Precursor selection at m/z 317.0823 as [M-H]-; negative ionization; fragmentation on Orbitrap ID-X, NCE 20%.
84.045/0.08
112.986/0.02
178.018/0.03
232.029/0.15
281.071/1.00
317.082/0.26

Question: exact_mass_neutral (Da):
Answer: 318.0884
Question: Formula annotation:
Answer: C15H15ClN4O2
